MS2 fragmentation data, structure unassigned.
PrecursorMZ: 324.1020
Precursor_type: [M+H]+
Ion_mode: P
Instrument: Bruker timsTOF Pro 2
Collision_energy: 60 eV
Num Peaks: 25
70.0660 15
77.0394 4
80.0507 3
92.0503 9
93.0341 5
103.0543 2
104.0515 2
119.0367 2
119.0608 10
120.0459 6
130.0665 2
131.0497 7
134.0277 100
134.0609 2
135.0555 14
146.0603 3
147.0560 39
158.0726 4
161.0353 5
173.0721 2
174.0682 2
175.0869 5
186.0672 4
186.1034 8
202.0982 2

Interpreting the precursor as [M+H]+ gives M = 324.1020 - 1.0073, i.e. 323.0947 Da.
Elemental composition C14H17N3O4S (+2.3 ppm, RDBE 8), picked from 65 formulas within 10 ppm.
Main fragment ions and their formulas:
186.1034 C11H12N3+, loss of C3H6O4S
175.0869 C10H11N2O+, loss of C4H7NO3S
161.0353 C8H5N2O2+, loss of C6H13NO2S
147.0560 C8H7N2O+, loss of C6H11NO3S
135.0555 C7H7N2O+, loss of C7H11NO3S
134.0277 C4H8NO2S+, loss of C10H10N2O2
119.0608 C7H7N2+, loss of C7H11NO4S
93.0341 C6H5O+, loss of C8H13N3O3S
70.0660 C4H8N+, loss of C10H10N2O4S
Matched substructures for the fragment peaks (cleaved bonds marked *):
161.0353 *Oc1ccccc1-c1noc(*)n1
147.0560 *c1nc(-c2ccccc2*)no1
134.0277 *CN1CCCS1(=O)=O
93.0341 *Oc1ccccc1*
It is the C14H17N3O4S compound drawn as CCOc1ccccc1-c1noc(CN2CCCS2(=O)=O)n1.
